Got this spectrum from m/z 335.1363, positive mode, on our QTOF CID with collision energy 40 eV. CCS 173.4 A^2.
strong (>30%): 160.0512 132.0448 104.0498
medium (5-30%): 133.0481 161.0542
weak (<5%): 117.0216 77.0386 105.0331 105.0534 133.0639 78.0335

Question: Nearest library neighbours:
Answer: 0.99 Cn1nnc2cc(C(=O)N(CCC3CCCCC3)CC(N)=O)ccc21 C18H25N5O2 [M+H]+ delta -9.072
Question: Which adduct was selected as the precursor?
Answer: [M+H]+
Question: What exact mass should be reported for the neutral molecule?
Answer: 334.1291
Question: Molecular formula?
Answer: C16H14N8O
Question: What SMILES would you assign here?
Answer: c1(Cc2nnn[nH]2)ccc(NC(=O)c2ccc3c(c2)nnn3C)cc1
Question: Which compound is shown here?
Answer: 1-methyl-N-{4-[(1H-1,2,3,4-tetrazol-5-yl)methyl]phenyl}-1H-1,2,3-benzotriazole-5-carboxamide
